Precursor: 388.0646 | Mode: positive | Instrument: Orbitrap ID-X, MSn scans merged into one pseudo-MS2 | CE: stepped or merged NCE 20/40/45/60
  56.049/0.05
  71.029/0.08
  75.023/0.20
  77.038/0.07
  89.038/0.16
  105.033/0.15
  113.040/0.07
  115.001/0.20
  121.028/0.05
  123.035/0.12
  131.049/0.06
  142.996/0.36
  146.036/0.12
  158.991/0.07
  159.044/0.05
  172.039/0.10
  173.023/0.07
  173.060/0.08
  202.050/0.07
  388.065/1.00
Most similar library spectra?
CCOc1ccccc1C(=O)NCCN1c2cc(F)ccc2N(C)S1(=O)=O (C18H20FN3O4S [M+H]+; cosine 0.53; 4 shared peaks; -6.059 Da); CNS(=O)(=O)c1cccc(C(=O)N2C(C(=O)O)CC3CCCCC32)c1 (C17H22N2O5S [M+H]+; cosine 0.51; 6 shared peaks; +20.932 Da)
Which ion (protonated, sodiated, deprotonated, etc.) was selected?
[M+H]+
Possible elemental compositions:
C22H11ClFN3O (-0.4 ppm), C19H14FNO5S (-0.9 ppm), C9H18ClF4N5OS2 (-1.1 ppm), C10H20ClF2NO8S (+1.8 ppm); 92 CHNOPSFCl formulas within 5 ppm
Top-ranked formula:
C19H14FNO5S
Determine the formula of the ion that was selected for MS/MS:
C19H15FNO5S+
Give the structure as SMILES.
O=C(c1cc(=O)c2ccccc2o1)N1CC(S(=O)(=O)c2ccc(F)cc2)C1
